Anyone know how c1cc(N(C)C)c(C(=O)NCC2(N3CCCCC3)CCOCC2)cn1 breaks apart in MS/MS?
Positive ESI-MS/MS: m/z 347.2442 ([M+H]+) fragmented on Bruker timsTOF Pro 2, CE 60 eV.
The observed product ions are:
# Large (> 30 %)
121.0765 [C7H9N2+] / 149.0713 [C8H9N2O+]
# Medium (5–30 %)
78.0342 [C5H4N+] / 86.0969 [C5H12N+] / 92.0501 [C6H6N+] / 94.0656 [C6H8N+] / 119.0607 [C7H7N2+] / 232.1448 [C13H18N3O+]
